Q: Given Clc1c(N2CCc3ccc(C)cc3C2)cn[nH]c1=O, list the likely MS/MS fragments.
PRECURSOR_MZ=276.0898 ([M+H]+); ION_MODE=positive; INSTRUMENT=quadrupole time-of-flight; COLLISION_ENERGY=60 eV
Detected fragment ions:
-----
Mz 74.987 Int 13.6
Mz 85.980 Int 15.6
Mz 87.995 Int 25.3
Mz 91.055 Int 21.7
Mz 95.025 Int 15.5
Mz 112.991 Int 11.8
Mz 115.054 Int 31.1
Mz 116.062 Int 12.8
Mz 123.043 Int 11.7
Mz 128.063 Int 19.4
Mz 129.993 Int 17.4
Mz 158.012 Int 100.0
-----
